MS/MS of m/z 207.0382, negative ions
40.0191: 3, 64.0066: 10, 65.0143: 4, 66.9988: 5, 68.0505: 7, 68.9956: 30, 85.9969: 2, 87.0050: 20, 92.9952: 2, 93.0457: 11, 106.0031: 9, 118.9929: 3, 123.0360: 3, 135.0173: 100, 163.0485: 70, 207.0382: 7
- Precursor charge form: [M-H]-
- Which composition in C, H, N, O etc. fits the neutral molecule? C7H7F3N2O2
- Identify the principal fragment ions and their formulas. 163.0485 C6H6F3N2-, 135.0173 C4H2F3N2-, 93.0457 C5H5N2-, 68.9956 CF3-, 65.0143 C3HN2-, 64.0066 C3N2-
- Suggested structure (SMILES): CCn1ncc(C(=O)O)c1C(F)(F)F
- Name: 1-ethyl-5-(trifluoromethyl)-1H-pyrazole-4-carboxylic acid
- Instrument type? Orbitrap ID-X, MSn scans merged into one pseudo-MS2
- CE: stepped or merged NCE 15/20/40/60
